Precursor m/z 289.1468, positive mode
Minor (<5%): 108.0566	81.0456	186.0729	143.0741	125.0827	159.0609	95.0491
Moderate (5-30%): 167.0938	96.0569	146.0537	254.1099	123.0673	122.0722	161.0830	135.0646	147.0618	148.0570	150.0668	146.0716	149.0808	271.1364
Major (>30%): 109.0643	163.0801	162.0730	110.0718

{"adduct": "[M+H]+", "neutral_mass": "288.1386", "candidate_formulas": "C14H24O4S (0.0 ppm), C15H17FN4O (+3.1 ppm), C14H22ClFN2O (-3.3 ppm), C11H22F2O6 (+3.7 ppm), C14H21FO5 (+7.7 ppm); 22 CHNOPSFCl formulas within 10 ppm", "formula": "C15H17FN4O", "smiles": "Nc1ccnc(CN2CC(O)CC2c2ccc(F)cc2)n1", "instrument": "Bruker timsTOF Pro 2", "collision_energy": "40 eV", "ccs": "165.7"}
